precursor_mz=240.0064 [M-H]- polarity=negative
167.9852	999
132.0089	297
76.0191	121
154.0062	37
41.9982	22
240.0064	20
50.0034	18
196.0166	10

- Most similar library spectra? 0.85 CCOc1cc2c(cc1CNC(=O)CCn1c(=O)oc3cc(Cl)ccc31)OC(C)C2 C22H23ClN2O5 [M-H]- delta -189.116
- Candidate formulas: C6H6F3N3O2S (+1.6 ppm), C10H8ClNO4 (-2.1 ppm), C9H8FN3S2 (-2.9 ppm); 10 CHNOPSFCl formulas within 5 ppm
- Formula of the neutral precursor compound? C10H8ClNO4
- Annotated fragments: 167.9852 C7H3ClNO2-; 154.0062 C7H5ClNO-; 132.0089 C7H2NO2-
- what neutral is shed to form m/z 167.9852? C3H4O2
- Molecular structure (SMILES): O=C(O)CCn1c(=O)oc2cc(Cl)ccc21
- Instrument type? Orbitrap ID-X, MSn scans merged into one pseudo-MS2
- Energy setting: merged NCE 15/20/40/60
